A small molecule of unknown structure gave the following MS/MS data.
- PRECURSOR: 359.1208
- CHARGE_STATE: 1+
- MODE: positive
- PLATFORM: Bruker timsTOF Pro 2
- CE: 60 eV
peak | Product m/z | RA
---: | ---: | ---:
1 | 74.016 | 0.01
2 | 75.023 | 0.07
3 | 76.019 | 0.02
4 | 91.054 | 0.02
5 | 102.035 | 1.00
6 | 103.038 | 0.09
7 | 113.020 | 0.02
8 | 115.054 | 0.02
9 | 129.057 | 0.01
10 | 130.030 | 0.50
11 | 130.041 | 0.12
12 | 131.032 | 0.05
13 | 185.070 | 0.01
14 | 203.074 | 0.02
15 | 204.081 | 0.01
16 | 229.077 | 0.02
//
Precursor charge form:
[M+H]+
Calculated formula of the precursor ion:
C19H17F2N2O3+
Which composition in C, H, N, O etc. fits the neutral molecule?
C19H16F2N2O3
Best-matching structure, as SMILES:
N#Cc1cccc(C(=O)N2CCOC(c3cccc(OC(F)F)c3)C2)c1
